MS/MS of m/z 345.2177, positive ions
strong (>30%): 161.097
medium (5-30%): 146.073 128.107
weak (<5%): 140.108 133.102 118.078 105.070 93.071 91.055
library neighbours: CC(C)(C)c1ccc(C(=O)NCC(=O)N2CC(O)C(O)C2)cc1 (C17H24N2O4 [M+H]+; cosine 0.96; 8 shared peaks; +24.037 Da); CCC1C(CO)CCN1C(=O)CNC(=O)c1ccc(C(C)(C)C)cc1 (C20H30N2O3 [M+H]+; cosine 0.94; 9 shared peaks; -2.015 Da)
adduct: [M+H]+
formula: C20H28N2O3
fragments: 161.097 C11H13O+; 146.073 C10H10O+; 128.107 C7H14NO+
groups: amide, benzene ring
smiles: CC(C)(C)c1ccc(C(=O)NCC(=O)N2CC3(CCOCC3)C2)cc1
instrument: Bruker timsTOF Pro 2
collision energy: 40 eV
ccs: 198.3
